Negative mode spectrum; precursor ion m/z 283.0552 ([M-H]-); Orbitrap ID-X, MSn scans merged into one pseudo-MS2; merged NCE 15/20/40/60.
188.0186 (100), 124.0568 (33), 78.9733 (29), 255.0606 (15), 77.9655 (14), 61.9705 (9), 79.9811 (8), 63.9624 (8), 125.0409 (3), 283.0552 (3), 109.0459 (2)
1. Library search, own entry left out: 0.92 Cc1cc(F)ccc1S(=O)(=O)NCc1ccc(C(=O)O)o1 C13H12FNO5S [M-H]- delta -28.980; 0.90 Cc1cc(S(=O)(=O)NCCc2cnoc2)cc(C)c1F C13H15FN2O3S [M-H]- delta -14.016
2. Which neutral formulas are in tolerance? C10H15F3N2S2 (-1.4 ppm), C12H13FN2O3S (-2.2 ppm), C10H7F3N6O (-3.1 ppm); 24 CHNOPSFCl formulas within 5 ppm
3. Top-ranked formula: C12H13FN2O3S
4. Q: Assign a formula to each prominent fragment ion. 255.0606 C11H12FN2O2S-; 188.0186 C7H7FNO2S-; 78.9733 HNO2S-; 77.9655 NO2S-; 61.9705 NOS-
5. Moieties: sulfonamide; benzene ring; aryl fluoride
6. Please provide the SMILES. Cc1c(F)cccc1S(=O)(=O)NCCc1cnoc1
